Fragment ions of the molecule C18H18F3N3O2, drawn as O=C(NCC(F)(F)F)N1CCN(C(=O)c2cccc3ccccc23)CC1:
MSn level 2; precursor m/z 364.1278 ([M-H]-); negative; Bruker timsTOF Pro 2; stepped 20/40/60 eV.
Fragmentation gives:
strong (>30%): 239.1190
medium (5-30%): 127.0551 364.1280 103.9958
weak (<5%): 124.0014
Ion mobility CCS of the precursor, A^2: 188.2
